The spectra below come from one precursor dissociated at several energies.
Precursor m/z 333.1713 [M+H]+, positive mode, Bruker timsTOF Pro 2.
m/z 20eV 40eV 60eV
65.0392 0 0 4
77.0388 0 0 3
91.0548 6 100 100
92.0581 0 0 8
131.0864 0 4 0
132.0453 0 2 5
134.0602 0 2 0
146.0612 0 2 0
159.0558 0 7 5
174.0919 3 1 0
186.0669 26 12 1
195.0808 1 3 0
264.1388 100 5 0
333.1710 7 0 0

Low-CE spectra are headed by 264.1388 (C18H18NO+); high-CE spectra are headed by 91.0548 (C7H7+).
Formula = C20H20N4O
Name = N-benzyl-N-cyclopropyl-2-[(1H-1,2,4-triazol-1-yl)methyl]benzamide
Smiles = O=C(c1ccccc1Cn1cncn1)N(Cc1ccccc1)C1CC1
